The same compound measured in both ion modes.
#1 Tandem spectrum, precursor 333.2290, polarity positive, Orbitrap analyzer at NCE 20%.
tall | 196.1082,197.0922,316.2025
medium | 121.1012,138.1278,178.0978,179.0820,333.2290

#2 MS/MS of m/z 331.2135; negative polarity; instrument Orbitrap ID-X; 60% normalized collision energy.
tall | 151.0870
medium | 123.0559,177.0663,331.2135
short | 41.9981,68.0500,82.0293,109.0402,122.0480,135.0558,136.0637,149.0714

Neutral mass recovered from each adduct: 332.2217 from 333.2290 as [M+H]+, 332.2208 from 331.2135 as [M-H]-.
{"formula": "C18H28N4O2", "fragments": "from the [M+H]+ precursor, 316.2025 C18H26N3O2+; 196.1082 C9H14N3O2+; 178.0978 C9H12N3O+; 138.1278 C9H16N+; 121.1012 C9H13+", "smiles": "Cc1nc(C(C)C)[nH]c(=O)c1C(=O)NC1C2CCCC1CC(N)C2"}
